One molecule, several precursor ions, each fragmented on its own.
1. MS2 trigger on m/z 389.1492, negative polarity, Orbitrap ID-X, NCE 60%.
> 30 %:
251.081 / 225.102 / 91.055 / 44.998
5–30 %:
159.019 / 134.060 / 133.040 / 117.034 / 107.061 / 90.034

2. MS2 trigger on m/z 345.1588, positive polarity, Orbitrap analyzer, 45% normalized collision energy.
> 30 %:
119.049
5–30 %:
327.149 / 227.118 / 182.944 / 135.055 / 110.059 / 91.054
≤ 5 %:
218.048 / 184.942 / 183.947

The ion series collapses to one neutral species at 344.1510 from 389.1492 as [M+HCOO]-, 344.1515 from 345.1588 as [M+H]+.
Write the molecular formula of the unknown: C22H20N2O2
Key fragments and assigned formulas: from the [M+HCOO]- precursor, 251.081 C15H11N2O2-, 225.102 C14H13N2O-, 133.040 C7H5N2O-, 107.061 C6H7N2-, 91.055 C7H7-
Name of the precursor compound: N-(4-methylphenyl)-3-[(phenylacetyl)amino]benzamide
Any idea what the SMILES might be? Cc1ccc(NC(=O)c2cccc(NC(=O)Cc3ccccc3)c2)cc1
